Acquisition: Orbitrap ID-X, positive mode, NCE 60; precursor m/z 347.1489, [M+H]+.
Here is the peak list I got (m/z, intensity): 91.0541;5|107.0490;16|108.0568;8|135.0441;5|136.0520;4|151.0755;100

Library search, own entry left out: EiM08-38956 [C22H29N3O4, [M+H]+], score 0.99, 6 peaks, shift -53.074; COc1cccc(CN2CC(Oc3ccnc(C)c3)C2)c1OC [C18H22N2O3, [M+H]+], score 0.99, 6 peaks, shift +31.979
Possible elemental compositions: C19H22O6 (0.0 ppm), C13H15FN10O (+0.5 ppm), C11H26N2O8S (+1.8 ppm); 38 CHNOPSFCl formulas within 5 ppm
MolecularFormula: C19H22O6
Are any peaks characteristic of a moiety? 135.0441 = methylenedioxybenzyl or methoxybenzoyl, 107.0490 = hydroxybenzyl, 91.0541 = benzyl/tropylium
Class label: Phenylpropanoids and polyketides > Linear 1,3-diarylpropanoids > Chalcones and dihydrochalcones
To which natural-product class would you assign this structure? Shikimates and Phenylpropanoids / Flavonoids / Chalcones
Groups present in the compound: ketone, phenol, methoxy, benzene ring
Can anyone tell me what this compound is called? 3-(3,4-dimethoxyphenyl)-1-(2-hydroxy-4,6-dimethoxyphenyl)propan-1-one
Top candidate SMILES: COc1cc(O)c(C(=O)CCc2ccc(OC)c(OC)c2)c(OC)c1
Which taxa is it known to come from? Garcinia nervosa
